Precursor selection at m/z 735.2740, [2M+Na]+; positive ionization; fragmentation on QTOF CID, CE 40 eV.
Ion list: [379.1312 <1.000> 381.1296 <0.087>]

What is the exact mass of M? 356.1419. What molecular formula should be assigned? C17H20N6OS. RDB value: 11.
